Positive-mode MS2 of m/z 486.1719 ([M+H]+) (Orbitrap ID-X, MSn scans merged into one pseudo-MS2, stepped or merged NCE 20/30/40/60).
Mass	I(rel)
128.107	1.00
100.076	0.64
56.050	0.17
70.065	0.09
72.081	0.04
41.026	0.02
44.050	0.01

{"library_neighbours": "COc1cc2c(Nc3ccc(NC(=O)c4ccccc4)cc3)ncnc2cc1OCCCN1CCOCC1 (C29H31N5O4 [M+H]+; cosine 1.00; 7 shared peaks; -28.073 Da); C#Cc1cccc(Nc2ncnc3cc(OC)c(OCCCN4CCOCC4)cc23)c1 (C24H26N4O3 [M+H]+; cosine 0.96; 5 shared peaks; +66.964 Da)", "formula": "C24H25ClFN5O3", "rdbe": "14", "class": "Benzodiazines", "groups": "amide, tertiary amine, aniline nitrogen, benzene ring, morpholine, pyrimidine, aryl fluoride", "smiles": "C=CC(=O)Nc1cc2c(Nc3ccc(F)c(Cl)c3)ncnc2cc1OCCCN1CCOCC1", "name": "Canertinib"}
